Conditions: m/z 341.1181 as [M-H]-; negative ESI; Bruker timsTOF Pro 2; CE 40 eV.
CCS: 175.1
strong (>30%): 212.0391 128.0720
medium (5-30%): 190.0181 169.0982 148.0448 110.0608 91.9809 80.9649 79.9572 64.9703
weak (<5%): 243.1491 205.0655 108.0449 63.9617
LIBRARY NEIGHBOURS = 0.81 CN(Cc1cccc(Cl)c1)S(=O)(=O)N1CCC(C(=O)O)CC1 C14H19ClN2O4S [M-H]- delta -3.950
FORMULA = C15H22N2O5S
FRAGMENTS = 212.0391 C9H10NO3S-, 190.0181 C6H8NO4S-, 148.0448 C5H10NO2S-, 128.0720 C6H10NO2-, 110.0608 C6H8NO-, 91.9809 CH2NO2S-, 79.9572 O3S-, 64.9703 HO2S-
GROUPS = carboxylic acid, alcohol, sulfonamide, benzene ring, piperidine
NAME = 1-[(2-hydroxy-3-phenylpropyl)sulfamoyl]piperidine-3-carboxylic acid
SMILES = c1ccccc1CC(O)CNS(=O)(=O)N1CCCC(C(=O)O)C1
